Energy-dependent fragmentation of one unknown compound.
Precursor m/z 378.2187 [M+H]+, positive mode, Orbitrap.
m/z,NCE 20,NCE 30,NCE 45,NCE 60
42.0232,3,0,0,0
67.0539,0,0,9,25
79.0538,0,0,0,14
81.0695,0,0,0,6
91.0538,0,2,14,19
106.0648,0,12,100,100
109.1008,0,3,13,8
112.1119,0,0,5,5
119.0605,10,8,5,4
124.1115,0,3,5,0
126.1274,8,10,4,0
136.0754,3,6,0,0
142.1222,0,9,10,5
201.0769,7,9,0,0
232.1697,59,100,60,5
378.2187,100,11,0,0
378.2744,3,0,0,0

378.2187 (C23H28N3O2+) rules the low-energy spectrum, and 106.0648 (C7H8N+) rules the high-energy one.
1. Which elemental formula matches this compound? C23H27N3O2
2. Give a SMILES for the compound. O=C(NC1CCCCCC1CO)C(c1ccccc1)n1cnc2ccccc21
